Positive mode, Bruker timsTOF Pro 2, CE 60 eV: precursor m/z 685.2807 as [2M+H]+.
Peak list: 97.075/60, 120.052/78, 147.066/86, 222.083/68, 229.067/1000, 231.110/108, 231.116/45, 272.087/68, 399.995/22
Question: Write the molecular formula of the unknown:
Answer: C19H19FN2O3
Question: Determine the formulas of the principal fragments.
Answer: 97.075 C5H9N2+
Question: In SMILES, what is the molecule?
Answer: O=C1CCN(C(=O)c2cccc(COc3cccc(F)c3)c2)CCN1
